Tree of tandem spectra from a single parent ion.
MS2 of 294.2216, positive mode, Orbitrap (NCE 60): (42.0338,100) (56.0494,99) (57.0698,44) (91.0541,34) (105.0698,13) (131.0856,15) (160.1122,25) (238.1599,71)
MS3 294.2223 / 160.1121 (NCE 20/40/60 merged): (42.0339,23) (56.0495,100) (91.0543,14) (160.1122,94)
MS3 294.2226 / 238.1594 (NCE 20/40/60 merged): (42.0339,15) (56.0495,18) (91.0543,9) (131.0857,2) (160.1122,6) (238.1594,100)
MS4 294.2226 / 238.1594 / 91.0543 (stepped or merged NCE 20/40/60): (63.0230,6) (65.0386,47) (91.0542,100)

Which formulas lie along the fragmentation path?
C21H28N+, minus C10H14 gives C11H14N+
C21H28N+, minus C4H8 gives C17H20N+, minus C10H13N gives C7H7+
{"adduct": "[M+H]+", "formula": "C21H27N", "smiles": "c1cccc(C2(c3ccccc3)CCN(C(C)(C)C)CC2)c1", "name": "Budipine"}
